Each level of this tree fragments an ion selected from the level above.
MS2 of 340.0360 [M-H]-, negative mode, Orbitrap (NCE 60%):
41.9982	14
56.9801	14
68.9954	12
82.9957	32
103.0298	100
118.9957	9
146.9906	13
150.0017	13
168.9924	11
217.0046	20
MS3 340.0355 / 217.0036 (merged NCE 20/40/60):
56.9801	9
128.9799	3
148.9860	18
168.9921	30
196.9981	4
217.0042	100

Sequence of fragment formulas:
C14H9F3N3O2S-, minus C6H5NO2 gives C8H4F3N2S-
- Which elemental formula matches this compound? C14H10F3N3O2S
- Resolved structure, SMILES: O=C(NN=C(CC(=O)c1cccs1)C(F)(F)F)c1cccnc1
